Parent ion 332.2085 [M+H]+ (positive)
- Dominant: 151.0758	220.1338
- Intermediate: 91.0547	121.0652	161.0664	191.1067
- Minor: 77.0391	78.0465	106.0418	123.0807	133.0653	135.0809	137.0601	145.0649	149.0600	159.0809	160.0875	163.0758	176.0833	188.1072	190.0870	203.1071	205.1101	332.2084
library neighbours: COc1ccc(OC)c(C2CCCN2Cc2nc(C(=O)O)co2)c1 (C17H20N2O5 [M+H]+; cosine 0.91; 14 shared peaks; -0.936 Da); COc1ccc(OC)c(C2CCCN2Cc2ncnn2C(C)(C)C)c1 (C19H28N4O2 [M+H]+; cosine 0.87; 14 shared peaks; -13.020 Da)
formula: C17H25N5O2
fragments: 220.1338 C13H18NO2+, 191.1067 C12H15O2+, 151.0758 C9H11O2+, 121.0652 C8H9O+, 91.0547 C7H7+
diagnostic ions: 91.0547 = benzyl/tropylium; 77.0391 = phenyl
rdbe: 8
smiles: CCCn1nnnc1CN1CCCC1c1cc(OC)ccc1OC
instrument: Bruker timsTOF Pro 2
collision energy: 20/40/60 eV combined
ccs: 179.9
